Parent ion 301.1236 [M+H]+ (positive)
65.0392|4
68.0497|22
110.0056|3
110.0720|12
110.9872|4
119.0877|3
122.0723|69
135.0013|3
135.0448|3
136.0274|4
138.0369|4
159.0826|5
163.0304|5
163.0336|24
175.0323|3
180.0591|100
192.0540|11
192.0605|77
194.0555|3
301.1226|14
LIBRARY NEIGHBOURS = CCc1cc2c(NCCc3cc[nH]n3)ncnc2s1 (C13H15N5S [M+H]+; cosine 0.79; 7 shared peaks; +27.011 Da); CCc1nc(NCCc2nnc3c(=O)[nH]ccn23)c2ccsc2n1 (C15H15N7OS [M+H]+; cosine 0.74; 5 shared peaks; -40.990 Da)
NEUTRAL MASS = 300.1157
FORMULA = C14H16N6S
FRAGMENTS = 192.0605 C9H10N3S+; 180.0591 C8H10N3S+; 122.0723 C6H8N3+
SMILES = CCc1nc(NCc2nc(C3CC3)n[nH]2)c2ccsc2n1
INSTRUMENT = Bruker timsTOF Pro 2
COLLISION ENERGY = 40 eV
CCS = 175.3
